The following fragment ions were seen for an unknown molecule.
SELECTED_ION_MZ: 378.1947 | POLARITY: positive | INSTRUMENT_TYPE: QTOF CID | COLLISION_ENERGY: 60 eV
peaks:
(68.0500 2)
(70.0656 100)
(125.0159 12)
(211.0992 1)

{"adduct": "[M+H]+", "precursor_ion": "C20H29ClN3O2+", "diagnostic_ions": "125.0159 = chlorobenzyl, 70.0656 = pyrrolinium (proline/pyrrolidine immonium)", "formula": "C20H28ClN3O2", "smiles": "CC(C)C(=O)N1CCCC1C(=O)N1CCN(Cc2ccccc2Cl)CC1"}
